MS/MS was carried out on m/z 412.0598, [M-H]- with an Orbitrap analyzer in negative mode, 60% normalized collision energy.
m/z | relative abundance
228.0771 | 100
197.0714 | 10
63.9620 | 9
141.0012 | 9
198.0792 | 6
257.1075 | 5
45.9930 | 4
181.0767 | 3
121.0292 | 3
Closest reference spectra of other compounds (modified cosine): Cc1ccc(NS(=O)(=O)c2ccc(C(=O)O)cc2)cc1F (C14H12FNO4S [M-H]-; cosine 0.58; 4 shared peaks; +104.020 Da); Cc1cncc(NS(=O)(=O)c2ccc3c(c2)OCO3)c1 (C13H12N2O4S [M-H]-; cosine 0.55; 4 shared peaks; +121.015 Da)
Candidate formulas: C12H18ClFN5O6P (+0.8 ppm), C11H16F5N3O6S (-2.2 ppm), C19H15N3O6S (-2.6 ppm), C23H15N3OS2 (+3.4 ppm); 120 CHNOPSFCl formulas within 5 ppm
What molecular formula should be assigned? C19H15N3O6S
Product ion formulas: 228.0771 C12H10N3O2-; 197.0714 C12H9N2O-; 63.9620 O2S-
Structure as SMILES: Cc1cc([N+](=O)[O-])c(NS(=O)(=O)c2cccc(C(=O)O)c2)cc1-c1cccnc1
Any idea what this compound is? Alofanib
